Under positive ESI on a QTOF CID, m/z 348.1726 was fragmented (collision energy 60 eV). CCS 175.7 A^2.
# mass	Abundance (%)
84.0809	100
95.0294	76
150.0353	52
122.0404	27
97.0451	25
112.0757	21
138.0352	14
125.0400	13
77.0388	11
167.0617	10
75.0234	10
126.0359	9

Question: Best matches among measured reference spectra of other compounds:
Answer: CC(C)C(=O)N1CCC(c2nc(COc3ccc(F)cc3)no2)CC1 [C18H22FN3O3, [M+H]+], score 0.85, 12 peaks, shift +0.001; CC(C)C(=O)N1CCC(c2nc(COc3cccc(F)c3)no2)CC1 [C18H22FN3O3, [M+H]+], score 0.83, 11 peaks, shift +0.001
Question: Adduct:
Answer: [M+H]+
Question: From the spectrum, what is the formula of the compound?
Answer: C18H22FN3O3
Question: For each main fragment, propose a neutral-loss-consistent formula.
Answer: 167.0617 C8H8FN2O+, 125.0400 C7H6FO+, 112.0757 C6H10NO+, 97.0451 C6H6F+, 95.0294 C6H4F+, 84.0809 C5H10N+, 77.0388 C6H5+, 75.0234 C6H3+
Question: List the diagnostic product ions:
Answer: 84.0809 = tetrahydropyridinium (piperidine type), 77.0388 = phenyl
Question: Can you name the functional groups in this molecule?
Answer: amide; benzene ring; piperidine; aryl fluoride
Question: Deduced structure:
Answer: CCCC(=O)N1CCCC(c2nc(COc3cccc(F)c3)no2)C1
